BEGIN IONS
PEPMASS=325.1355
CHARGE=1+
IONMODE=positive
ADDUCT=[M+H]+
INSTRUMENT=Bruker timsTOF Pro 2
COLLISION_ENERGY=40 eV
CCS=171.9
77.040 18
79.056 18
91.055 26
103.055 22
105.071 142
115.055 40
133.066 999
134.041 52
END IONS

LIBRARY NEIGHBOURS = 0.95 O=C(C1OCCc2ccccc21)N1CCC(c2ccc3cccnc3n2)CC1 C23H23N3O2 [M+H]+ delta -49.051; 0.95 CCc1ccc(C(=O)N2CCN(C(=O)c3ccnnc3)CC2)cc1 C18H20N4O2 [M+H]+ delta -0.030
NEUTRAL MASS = 324.1274
FORMULA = C19H17FN2O2
GROUPS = amide, nitrile, benzene ring, aryl fluoride
SMILES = N#Cc1ccc(F)c(CNC(=O)CC2OCCc3ccccc32)c1
